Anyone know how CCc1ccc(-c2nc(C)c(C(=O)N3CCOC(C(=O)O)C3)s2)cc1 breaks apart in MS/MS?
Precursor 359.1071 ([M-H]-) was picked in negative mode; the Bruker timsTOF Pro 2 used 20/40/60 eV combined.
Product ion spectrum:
Abundant, >30%: 202.069 [C12H12NS-] / 359.107 [C18H19N2O4S-] | Less abundant, 5-30%: 70.996 / 315.119 [C17H19N2O2S-]
